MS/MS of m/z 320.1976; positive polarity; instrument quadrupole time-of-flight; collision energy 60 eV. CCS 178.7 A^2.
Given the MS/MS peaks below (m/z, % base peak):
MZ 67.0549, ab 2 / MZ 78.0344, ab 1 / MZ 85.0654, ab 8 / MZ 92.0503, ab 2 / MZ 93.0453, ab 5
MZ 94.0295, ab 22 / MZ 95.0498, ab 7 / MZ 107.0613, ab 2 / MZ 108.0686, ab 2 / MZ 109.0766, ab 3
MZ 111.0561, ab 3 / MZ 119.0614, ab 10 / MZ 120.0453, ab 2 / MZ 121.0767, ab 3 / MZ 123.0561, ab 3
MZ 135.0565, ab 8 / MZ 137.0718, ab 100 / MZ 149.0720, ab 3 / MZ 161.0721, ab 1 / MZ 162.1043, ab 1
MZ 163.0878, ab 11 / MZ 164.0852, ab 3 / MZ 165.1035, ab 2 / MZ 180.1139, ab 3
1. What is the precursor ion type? [M+H]+
2. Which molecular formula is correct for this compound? C17H25N3O3
3. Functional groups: amide; alcohol; aniline nitrogen; pyridine; piperazine
4. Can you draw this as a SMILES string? CCOc1cccc(N2CCN(C(=O)C3(O)CCCC3)CC2)n1
